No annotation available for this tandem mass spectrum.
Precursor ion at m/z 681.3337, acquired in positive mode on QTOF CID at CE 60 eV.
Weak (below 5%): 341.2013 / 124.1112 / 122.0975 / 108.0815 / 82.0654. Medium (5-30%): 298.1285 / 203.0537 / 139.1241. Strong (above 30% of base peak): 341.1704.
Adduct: [2M+H]+
Formula: C15H19F3N6
Smiles: Cc1cc(N2CC3CCN(C)CC3C2)n2nc(C(F)(F)F)nc2n1
